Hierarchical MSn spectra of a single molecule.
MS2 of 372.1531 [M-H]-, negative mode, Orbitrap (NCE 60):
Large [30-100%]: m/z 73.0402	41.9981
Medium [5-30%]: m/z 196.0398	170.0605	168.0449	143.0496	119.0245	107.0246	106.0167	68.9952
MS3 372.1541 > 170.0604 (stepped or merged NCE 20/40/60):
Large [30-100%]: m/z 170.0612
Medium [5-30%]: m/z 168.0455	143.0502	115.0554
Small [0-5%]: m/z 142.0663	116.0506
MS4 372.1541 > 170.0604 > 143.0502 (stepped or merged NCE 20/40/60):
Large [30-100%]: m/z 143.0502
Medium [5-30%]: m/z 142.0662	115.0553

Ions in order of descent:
C17H21F3N3O3- -(C6H13F3N2O2)-> C11H8NO- -(CHN)-> C10H7O-
Question: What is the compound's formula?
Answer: C17H22F3N3O3
Question: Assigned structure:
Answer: CC(C)(C)NC(=O)NC(=O)CNC1Cc2ccccc2OC1C(F)(F)F
